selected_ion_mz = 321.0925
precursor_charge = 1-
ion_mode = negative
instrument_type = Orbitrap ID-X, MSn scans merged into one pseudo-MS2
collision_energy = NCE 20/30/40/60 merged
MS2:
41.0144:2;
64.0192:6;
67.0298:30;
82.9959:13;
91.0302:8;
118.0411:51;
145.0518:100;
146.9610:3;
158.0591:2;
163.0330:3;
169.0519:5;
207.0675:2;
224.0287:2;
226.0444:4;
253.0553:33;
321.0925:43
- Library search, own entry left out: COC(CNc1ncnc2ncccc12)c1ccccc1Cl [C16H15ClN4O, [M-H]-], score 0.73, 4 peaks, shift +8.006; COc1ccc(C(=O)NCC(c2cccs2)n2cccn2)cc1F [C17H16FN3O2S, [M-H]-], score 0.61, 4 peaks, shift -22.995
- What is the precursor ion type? [M-H]-
- Best-fit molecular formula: C16H14N6S
- Major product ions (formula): 253.0553 C13H9N4S-; 169.0519 C9H5N4-; 145.0518 C7H5N4-; 91.0302 C5H3N2-; 82.9959 C4H3S-; 67.0298 C3H3N2-; 64.0192 C4H2N-
- Identify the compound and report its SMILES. c1cnc2ncnc(NCC(c3ccsc3)n3cccn3)c2c1
